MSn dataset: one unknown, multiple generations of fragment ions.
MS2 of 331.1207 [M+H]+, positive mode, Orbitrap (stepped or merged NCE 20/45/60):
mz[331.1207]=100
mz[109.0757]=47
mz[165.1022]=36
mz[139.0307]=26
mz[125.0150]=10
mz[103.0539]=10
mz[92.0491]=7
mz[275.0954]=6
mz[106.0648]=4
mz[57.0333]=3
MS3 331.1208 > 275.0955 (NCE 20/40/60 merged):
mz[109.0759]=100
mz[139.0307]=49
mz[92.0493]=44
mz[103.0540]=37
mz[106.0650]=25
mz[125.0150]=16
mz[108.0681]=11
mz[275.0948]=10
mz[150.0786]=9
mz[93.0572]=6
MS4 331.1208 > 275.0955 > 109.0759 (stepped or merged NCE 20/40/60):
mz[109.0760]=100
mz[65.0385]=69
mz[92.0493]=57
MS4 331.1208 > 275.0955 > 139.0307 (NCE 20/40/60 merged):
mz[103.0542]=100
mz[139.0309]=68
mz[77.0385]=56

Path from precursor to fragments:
C18H20ClN2O2+ -(C3H4O)-> C15H16ClN2O+ -(C9H7ClO)-> C6H9N2+
C18H20ClN2O2+ -(C3H4O)-> C15H16ClN2O+ -(C7H8N2O)-> C8H8Cl+
1. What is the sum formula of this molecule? C18H19ClN2O2
2. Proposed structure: CCC(=O)Nc1ccc(NC(=O)CCc2ccccc2Cl)cc1
3. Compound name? 3-(2-chlorophenyl)-N-[4-(propionylamino)phenyl]propanamide
